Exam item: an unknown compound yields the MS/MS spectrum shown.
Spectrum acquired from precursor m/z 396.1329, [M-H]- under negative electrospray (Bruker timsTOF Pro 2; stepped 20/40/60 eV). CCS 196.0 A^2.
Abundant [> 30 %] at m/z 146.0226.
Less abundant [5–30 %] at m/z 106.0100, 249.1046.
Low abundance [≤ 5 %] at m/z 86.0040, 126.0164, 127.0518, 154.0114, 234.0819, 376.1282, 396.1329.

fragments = 376.1282 C19H17F3N3O2-, 249.1046 C13H14FN2O2-, 146.0226 C6H3F3N-, 106.0100 C6HFN-
neutral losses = FH (hydrogen fluoride) to 376.1282
formula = C19H19F4N3O2
rdbe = 10
smiles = CN(CC(=O)NCCc1ccc(F)cc1)CC(=O)Nc1ccc(F)c(F)c1F
